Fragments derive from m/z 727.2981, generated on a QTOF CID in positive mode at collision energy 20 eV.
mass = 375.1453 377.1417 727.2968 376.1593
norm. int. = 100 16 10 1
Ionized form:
[2M+Na]+
Give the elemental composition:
C18H25ClN2O3
